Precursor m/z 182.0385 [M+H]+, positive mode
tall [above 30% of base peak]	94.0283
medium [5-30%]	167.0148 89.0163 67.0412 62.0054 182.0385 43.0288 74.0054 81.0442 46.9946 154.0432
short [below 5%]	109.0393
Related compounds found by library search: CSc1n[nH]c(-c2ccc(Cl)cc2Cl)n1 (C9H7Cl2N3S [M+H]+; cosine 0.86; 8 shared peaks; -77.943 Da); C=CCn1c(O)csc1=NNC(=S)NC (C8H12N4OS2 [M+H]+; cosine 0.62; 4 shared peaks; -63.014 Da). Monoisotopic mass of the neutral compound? 181.0310. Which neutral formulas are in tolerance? C7H7N3OS (+1.3 ppm), C6H9ClFNO2 (+3.5 ppm), C5H9FNO3P (+4.5 ppm), C4H8FN3O2S (-5.0 ppm). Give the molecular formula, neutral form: C7H7N3OS. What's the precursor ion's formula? C7H8N3OS+. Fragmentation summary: 167.0148 C6H5N3OS+, 154.0432 C6H8N3S+, 46.9946 CH3S+. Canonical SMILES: CSc1n[nH]c(-c2ccco2)n1. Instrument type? Orbitrap ID-X. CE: NCE 45.
